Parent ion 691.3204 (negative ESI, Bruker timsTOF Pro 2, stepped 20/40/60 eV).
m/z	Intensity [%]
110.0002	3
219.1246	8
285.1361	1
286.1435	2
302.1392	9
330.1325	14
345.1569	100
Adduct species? [2M-H]-
Formula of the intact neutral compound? C17H22N4O4
The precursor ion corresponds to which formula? C34H43N8O8-
List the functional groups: amide; methoxy; pyrrolidine; furan
Structure, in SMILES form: COCc1n[nH]c(C2CN(C(=O)c3ccc(OC)o3)CC2C2CC2)n1
